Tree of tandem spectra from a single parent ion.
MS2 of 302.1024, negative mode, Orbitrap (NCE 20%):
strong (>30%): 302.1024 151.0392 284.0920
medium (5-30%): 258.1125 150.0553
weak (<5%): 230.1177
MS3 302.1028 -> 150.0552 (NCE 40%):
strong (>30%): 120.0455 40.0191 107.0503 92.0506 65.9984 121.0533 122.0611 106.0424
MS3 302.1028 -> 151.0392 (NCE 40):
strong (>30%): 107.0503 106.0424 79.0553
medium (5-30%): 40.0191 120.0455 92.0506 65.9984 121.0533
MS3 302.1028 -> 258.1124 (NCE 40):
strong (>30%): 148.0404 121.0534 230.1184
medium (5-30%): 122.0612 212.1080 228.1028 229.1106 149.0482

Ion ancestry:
C16H16NO5- -(C8H8O3)-> C8H8NO2-
C16H16NO5- -(C8H9NO2)-> C8H7O3-
C16H16NO5- -(CO2)-> C15H16NO3-
adduct	[M-H]-
formula	C16H17NO5
smiles	Cc1cc2c(cc1NC(=O)C1CC=CCC1C(=O)O)OCO2
name	6-[(6-methyl-1,3-benzodioxol-5-yl)carbamoyl]cyclohex-3-ene-1-carboxylic acid
